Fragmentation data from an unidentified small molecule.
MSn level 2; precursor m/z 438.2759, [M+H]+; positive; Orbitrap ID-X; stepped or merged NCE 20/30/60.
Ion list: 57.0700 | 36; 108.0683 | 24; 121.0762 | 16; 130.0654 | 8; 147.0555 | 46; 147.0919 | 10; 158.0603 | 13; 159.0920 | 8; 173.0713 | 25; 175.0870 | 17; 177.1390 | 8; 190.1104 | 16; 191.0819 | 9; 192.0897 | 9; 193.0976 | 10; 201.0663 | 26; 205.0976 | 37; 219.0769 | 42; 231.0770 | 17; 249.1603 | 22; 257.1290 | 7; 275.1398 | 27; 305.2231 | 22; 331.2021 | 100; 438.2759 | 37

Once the [M+H]+ adduct is accounted for, M = 438.2759 - 1.0073 = 437.2686 Da.
31 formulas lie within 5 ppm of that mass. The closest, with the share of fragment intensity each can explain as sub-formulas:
C19H35N9OS +0.2 ppm, 71%
C23H36FN3O4 -0.8 ppm, 91%
C26H35N3O3 +1.8 ppm, 100%
C21H36ClN7O +3.7 ppm, 81%
C20H36N7O2P +4.1 ppm, 66%
Final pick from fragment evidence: C26H35N3O3, at +1.8 ppm, RDBE 11.
Can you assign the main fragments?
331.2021 C19H27N2O3+, loss of C7H9N
305.2231 C18H29N2O2+, loss of C8H7NO
275.1398 C15H19N2O3+, loss of C11H17N
219.0769 C11H11N2O3+, loss of C15H25N
201.0663 C11H9N2O2+, loss of C15H27NO
173.0713 C10H9N2O+, loss of C16H27NO2
147.0555 C8H7N2O+, loss of C18H29NO2
108.0683 C6H8N2+, loss of C20H28NO3
57.0700 C4H9+, loss of C22H27N3O3; butyl cation
Structural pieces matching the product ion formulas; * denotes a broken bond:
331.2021 *C(=O)Nc1cc(C2CC2C(=O)O)ccc1N(CC(C)C)CC(C)C
305.2231 *Nc1cc(C2CC2C(=O)O)ccc1N(CC(C)C)CC(C)C
219.0769 *NC(=O)Nc1cc(C2CC2C(=O)O)ccc1*
147.0555 *NC(=O)Nc1ccc(C)cc1
The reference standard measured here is IDO-IN-4, C26H35N3O3, CC(C)CN(CC(C)C)c1ccc(C2CC2C(=O)O)cc1NC(=O)Nc1ccc(C)cc1.
Which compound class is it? Benzene and substituted derivatives / N-phenylureas
